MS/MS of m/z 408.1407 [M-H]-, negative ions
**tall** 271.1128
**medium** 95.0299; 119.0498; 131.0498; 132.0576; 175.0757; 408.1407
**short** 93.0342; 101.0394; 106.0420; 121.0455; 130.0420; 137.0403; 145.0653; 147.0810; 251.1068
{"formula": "C24H21F2NO3", "fragments": "175.0757 C11H11O2-; 147.0810 C10H11O-; 132.0576 C9H8O-; 131.0498 C9H7O-; 119.0498 C8H7O-; 106.0420 C7H6O-; 95.0299 C6H4F-; 93.0342 C6H5O-", "smiles": "c1cc(C(O)CCC2C(=O)N(c3ccc(F)cc3)C2c2ccc(O)cc2)ccc1F", "name": "Ezetimibe", "instrument": "Orbitrap ID-X, MSn scans merged into one pseudo-MS2", "collision_energy": "merged NCE 15/20/40/60"}
